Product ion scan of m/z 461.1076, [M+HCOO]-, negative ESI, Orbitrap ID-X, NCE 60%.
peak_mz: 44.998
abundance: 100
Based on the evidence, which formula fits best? C20H15F3N4O3
Peak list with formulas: 44.998 CHO2-
Assigned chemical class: Naphthyridines
Predicted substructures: carboxylic acid, primary amine, benzene ring, pyridine, piperidine, pyrrolidine, aryl fluoride
Which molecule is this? Trovafloxacin
SMILES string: NC1C2CN(c3nc4c(cc3F)c(=O)c(C(=O)O)cn4-c3ccc(F)cc3F)CC12
